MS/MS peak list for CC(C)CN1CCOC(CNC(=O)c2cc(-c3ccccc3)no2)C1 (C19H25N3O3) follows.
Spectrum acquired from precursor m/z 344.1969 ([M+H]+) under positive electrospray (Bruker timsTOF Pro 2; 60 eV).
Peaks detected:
mass height
77.039 84.0
89.039 16.3
98.061 10.9
100.077 15.8
116.050 85.6
144.045 100.0
146.060 10.6
CCS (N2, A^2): 194.9
